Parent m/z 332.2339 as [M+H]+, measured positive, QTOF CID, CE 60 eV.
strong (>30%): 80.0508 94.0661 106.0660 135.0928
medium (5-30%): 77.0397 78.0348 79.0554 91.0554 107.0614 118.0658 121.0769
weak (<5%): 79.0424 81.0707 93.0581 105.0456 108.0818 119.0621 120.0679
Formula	C19H29N3O2
Fragments	135.0928 C8H11N2+, 106.0660 C7H8N+, 80.0508 C5H6N+
Smiles	CCOC1CC(NC(=O)N(C)C(C)c2ccncc2)C12CCCC2
Name	3-{3-ethoxyspiro[3.4]octan-1-yl}-1-methyl-1-[1-(pyridin-4-yl)ethyl]urea
